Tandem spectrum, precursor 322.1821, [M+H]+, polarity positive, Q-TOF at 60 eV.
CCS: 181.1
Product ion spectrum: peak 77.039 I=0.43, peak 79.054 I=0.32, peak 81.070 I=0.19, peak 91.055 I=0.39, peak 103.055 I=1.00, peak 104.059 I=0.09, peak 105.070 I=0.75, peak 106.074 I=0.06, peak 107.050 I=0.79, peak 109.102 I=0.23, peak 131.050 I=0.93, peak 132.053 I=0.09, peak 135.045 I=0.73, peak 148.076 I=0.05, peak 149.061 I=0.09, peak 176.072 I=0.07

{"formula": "C18H24FNO3", "smiles": "CC(NC(=O)CCc1ccc(C(=O)O)cc1)C1CCC(F)CC1"}
